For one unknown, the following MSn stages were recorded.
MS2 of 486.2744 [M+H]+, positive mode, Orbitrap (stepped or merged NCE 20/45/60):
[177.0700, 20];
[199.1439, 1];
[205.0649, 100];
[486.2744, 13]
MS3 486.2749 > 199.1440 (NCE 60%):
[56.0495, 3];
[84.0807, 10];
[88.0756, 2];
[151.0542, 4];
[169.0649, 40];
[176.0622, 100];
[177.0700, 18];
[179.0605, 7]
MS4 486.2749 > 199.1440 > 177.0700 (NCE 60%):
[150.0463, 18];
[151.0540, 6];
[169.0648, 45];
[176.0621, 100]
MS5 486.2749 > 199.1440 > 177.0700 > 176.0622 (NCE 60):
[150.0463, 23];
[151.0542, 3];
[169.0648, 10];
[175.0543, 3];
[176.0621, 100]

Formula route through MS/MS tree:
C30H36N3O3+ -(C20H17NO)-> C10H19N2O2+
FORMULA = C30H35N3O3
SMILES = O=C(c1c2ccccc2cc2ccccc12)N1CCC(N2CCCC(C(=O)N3CCOCC3)C2)CC1
